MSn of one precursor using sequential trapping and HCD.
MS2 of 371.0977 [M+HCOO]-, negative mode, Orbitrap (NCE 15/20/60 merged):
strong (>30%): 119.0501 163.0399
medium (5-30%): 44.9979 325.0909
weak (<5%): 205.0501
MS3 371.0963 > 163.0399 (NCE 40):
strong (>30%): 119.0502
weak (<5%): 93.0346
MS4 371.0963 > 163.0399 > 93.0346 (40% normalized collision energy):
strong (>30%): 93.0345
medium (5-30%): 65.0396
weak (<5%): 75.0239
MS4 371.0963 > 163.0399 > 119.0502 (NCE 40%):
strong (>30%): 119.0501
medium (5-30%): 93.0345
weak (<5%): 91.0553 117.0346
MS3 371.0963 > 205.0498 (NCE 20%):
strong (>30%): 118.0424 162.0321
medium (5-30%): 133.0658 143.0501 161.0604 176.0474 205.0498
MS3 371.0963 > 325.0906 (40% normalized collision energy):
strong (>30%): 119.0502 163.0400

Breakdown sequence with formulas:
C16H19O10- -(C7H12O7)-> C9H7O3- -(C3H2O2)-> C6H5O-
C16H19O10- -(C7H12O7)-> C9H7O3- -(CO2)-> C8H7O-
C16H19O10- -(C5H10O6)-> C11H9O4-
C16H19O10- -(CH2O2)-> C15H17O8-
1. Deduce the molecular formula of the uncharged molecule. C15H18O8
2. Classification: Organooxygen compounds / Carbohydrates and carbohydrate conjugates
3. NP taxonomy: Shikimates and Phenylpropanoids / Phenylpropanoids (C6-C3) / Cinnamic acids and derivatives
4. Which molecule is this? 4-O-beta-D-glucosyl-4-coumaric acid
5. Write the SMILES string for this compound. O=C(O)C=Cc1ccc(OC2OC(CO)C(O)C(O)C2O)cc1
